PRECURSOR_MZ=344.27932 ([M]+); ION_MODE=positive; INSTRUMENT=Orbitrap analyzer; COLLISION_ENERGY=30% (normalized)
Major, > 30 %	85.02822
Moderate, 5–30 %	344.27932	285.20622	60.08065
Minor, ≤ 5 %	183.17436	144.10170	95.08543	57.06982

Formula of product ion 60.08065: C3H10N+
Signature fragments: 85.02822 = acylcarnitine marker; 60.08065 = protonated trimethylamine
Formula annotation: C19H38NO4+
Assign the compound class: Lipids and lipid-like molecules > Fatty Acyls > Fatty acid esters
Canonical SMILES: CCCCCCCCCCCC(=O)OC(CC(=O)O)C[N+](C)(C)C
What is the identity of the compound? Lauroylcarnitine
What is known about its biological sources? Homo sapiens
